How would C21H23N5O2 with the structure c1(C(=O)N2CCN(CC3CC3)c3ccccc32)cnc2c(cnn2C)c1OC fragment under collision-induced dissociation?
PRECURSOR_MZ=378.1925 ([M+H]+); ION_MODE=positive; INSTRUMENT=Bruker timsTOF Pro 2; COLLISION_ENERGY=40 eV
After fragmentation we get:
190.062,100 (C9H8N3O2+)
290.105,10 (C16H12N5O+)
291.111,7
292.120,46 (C16H14N5O+)
346.168,29 (C20H20N5O+)
Ion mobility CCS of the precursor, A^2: 189.6
